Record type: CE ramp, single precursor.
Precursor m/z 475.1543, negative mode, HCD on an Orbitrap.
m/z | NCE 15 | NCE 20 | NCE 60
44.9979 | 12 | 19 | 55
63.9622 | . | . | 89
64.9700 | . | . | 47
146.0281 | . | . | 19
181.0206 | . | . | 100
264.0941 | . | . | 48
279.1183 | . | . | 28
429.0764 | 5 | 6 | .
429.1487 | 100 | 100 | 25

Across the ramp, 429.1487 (C22H25N2O5S-) is the base peak at the low end and 181.0206 (C8H7NO2S-) at the high end.
Ion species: [M+HCOO]-
Can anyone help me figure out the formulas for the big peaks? 429.1487 C22H25N2O5S-; 181.0206 C8H7NO2S-; 146.0281 C5H8NO2S-; 64.9700 HO2S-; 63.9622 O2S-
Molecular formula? C22H26N2O5S
Please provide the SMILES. COc1ccc(C(=O)N2CCc3cc(S(=O)(=O)NC4CCCC4)ccc32)c(OC)c1
